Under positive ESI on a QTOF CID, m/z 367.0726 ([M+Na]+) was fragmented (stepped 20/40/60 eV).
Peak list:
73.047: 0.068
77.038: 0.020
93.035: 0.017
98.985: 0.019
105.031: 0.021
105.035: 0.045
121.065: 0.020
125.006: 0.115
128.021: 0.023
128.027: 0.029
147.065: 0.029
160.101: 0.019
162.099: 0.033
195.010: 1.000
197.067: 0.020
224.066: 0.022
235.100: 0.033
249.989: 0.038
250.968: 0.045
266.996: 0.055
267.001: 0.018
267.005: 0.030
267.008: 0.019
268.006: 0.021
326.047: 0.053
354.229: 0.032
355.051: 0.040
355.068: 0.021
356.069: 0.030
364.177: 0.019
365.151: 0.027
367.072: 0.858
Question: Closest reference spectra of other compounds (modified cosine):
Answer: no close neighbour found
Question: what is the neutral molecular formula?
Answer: C17H16N2O4S
Question: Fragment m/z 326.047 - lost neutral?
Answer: H4NNa
Question: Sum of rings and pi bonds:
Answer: 11
Question: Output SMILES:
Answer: n1oc(-c2ccccc2)c(NS(=O)(=O)c2ccccc2OC)c1C
